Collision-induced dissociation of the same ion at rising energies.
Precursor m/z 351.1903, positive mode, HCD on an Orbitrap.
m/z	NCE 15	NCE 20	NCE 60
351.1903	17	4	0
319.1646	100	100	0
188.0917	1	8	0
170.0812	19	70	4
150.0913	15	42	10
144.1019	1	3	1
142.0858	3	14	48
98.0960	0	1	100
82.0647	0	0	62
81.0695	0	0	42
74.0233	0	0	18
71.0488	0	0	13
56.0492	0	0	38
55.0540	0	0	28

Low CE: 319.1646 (C17H23N2O4+) most intense. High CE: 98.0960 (C6H12N+) most intense.
ADDUCT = [M+H]+
FRAGMENTS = 319.1646 C17H23N2O4+, 170.0812 C8H12NO3+, 150.0913 C9H12NO+, 142.0858 C7H12NO2+, 98.0960 C6H12N+, 82.0647 C5H8N+, 81.0695 C6H9+, 71.0488 C4H7O+
FORMULA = C18H26N2O5
SMILES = COc1cccc(C(CNC(=O)N2CCC(C)(C(=O)O)CC2)OC)c1
